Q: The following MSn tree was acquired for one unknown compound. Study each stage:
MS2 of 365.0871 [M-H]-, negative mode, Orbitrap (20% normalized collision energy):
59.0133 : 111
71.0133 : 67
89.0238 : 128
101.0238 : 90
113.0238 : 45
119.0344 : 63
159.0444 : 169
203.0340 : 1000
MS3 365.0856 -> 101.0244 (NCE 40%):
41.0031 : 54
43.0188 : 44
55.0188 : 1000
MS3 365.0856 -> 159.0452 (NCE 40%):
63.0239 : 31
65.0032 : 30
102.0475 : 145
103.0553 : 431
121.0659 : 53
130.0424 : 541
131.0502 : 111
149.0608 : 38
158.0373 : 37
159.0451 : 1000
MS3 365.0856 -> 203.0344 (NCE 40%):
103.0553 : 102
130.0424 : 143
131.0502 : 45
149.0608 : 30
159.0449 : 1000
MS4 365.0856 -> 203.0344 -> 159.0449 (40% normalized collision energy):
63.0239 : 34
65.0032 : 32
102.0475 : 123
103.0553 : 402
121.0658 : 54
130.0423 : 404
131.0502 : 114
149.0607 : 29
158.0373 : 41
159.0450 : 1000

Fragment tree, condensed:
C17H17O9- -(C13H12O6)-> C4H5O3-
C17H17O9- -(C7H10O7)-> C10H7O2-
C17H17O9- -(C6H10O5)-> C11H7O4- -(CO2)-> C10H7O2-
Q: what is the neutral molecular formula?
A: C17H18O9
Q: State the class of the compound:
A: Organic oxygen compounds > Organooxygen compounds > Carbohydrates and carbohydrate conjugates
Q: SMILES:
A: O=C(O)C=Cc1ccc2occc2c1OC1OC(CO)C(O)C(O)C1O
Q: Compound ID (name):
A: Isopsoralenoside
